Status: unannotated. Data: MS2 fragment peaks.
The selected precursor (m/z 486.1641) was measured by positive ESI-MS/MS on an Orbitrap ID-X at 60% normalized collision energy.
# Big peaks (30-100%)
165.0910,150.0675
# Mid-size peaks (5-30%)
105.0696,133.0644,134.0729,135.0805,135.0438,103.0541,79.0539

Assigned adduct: [M+H]+. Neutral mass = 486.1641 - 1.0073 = 485.1568 Da.
Taking C25H22F3N3O4 from the 169 candidates at 5 ppm (+1.2 ppm error, RDBE 15).
Which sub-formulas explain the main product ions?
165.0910 C10H13O2+, loss of C15H10F3N3O2
135.0805 C9H11O+, loss of C16H12F3N3O3
135.0438 C8H7O2+, loss of C17H16F3N3O2
133.0644 C9H9O+, loss of C16H14F3N3O3
105.0696 C8H9+, loss of C17H14F3N3O4
103.0541 C8H7+, loss of C17H16F3N3O4
79.0539 C6H7+, loss of C19H16F3N3O4
Structure: c12cccnc1c(=O)n(CCc1ccc(OC)c(OC)c1)c(=O)n2Cc1cccc(C(F)(F)F)c1 (C25H22F3N3O4).
